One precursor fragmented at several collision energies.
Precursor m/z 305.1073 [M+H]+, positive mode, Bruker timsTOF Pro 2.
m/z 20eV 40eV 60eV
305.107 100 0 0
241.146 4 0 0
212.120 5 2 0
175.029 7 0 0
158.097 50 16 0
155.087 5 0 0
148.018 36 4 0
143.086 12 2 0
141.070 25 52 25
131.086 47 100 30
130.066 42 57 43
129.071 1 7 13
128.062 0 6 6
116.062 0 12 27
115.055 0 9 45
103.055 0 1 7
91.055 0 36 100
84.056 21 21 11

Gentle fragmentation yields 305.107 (C14H17N4O2S+) as the main ion, while stronger fragmentation makes 91.055 (C7H7+) the main ion.
Main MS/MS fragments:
158.097 C11H12N+, 143.086 C11H11+, 141.070 C11H9+, 131.086 C10H11+, 130.066 C9H8N+, 129.071 C10H9+, 116.062 C9H8+, 115.055 C9H7+
Molecular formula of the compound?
C14H16N4O2S
What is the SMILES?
Cn1nncc1S(=O)(=O)NC1C2CCc3ccccc3C21
